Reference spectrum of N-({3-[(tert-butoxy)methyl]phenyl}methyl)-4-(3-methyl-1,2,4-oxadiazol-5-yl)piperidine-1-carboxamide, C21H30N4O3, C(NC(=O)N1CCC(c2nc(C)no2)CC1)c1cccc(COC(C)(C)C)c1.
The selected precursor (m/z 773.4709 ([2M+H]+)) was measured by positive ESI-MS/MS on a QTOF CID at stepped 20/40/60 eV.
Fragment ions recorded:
[82.0659,2] C5H8N+, [121.0657,8] C8H9O+, [146.0610,4] C9H8NO+, [166.0984,10] C8H12N3O+, [168.1142,9] C8H14N3O+, [194.0938,10] C9H12N3O2+, [313.1661,91] C17H21N4O2+, [331.1767,100] C17H23N4O3+, [387.2392,35] C21H31N4O3+.
